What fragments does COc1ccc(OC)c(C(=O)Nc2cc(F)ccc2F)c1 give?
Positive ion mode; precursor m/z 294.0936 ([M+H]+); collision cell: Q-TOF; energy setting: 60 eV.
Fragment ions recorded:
77.039 / 516
79.018 / 340
79.055 / 44
92.026 / 346
94.042 / 159
107.014 / 762
107.050 / 52
109.066 / 55
122.037 / 1000
135.045 / 151
150.032 / 180
165.056 / 323
